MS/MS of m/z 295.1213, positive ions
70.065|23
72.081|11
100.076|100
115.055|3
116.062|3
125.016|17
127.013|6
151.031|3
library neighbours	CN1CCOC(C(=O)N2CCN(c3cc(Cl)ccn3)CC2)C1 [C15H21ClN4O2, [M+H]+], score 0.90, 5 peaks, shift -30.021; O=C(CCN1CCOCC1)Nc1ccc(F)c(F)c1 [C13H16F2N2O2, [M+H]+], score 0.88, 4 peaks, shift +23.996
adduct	[M+H]+
neutral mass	294.1135
formula	C15H19ClN2O2
fragments	125.016 C7H6Cl+; 100.076 C5H10NO+; 70.065 C4H8N+
name	2-[3-(4-chlorophenyl)azetidine-1-carbonyl]-4-methylmorpholine
smiles	CN1CCOC(C(=O)N2CC(c3ccc(Cl)cc3)C2)C1
instrument	Bruker timsTOF Pro 2
collision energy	40 eV
ccs	179.6
